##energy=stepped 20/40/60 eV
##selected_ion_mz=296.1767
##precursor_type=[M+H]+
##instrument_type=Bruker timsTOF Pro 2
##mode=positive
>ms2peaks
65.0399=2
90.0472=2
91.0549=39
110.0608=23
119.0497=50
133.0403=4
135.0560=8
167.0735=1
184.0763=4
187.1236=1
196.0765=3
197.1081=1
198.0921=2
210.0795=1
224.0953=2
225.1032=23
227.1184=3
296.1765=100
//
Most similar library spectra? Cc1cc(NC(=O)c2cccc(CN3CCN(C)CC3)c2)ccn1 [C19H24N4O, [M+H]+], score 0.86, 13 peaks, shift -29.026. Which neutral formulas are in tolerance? C16H26NO2P (-2.3 ppm), C18H21N3O (+3.3 ppm), C13H21F4N3 (+7.7 ppm), C15H25N3OS (-8.2 ppm); 14 CHNOPSFCl formulas within 10 ppm. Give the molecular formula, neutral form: C18H21N3O. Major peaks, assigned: 225.1032 C14H13N2O+, 119.0497 C8H7O+, 91.0549 C7H7+. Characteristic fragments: 91.0549 = benzyl/tropylium. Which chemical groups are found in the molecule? amide, tertiary amine, benzene ring, pyridine, pyrrolidine. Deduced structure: Cc1cc(NC(=O)c2cccc(CN3CCCC3)c2)ccn1.
